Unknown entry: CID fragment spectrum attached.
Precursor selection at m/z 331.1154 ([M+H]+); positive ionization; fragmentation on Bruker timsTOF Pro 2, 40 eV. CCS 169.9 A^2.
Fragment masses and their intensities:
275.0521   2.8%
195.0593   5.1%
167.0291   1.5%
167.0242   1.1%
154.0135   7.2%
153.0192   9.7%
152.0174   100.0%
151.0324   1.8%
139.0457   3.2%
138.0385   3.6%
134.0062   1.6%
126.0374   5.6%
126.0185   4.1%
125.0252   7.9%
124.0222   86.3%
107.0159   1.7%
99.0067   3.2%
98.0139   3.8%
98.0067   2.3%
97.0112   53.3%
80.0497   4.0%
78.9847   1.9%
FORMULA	C14H22N2O3S2
SMILES	CC(C)(C)N(CCS(C)(=O)=O)C(=O)c1scnc1C1CC1
